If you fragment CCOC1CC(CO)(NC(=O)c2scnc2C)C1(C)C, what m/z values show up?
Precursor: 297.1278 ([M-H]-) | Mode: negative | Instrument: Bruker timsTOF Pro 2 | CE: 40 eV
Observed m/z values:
> 30 %:
152.0715, 98.0074, 70.9971
5–30 %:
182.0148, 124.0759
≤ 5 %:
198.1155, 197.0387, 137.0473, 109.0168, 108.0829, 107.0503, 94.0658
CCS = 172.3
